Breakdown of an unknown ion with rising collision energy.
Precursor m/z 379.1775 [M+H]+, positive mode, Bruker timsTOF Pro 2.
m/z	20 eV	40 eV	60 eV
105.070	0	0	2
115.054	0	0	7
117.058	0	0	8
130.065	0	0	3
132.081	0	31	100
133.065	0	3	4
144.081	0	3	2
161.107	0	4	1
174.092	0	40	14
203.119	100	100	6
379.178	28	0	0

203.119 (C12H15N2O+) rules the low-energy spectrum, and 132.081 (C9H10N+) rules the high-energy one.
{"fragments": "203.119 C12H15N2O+; 174.092 C11H12NO+; 132.081 C9H10N+", "formula": "C21H22N4O3", "smiles": "COc1ccccc1-c1nnc(CN2CCc3c(cccc3NC(C)=O)C2)o1"}
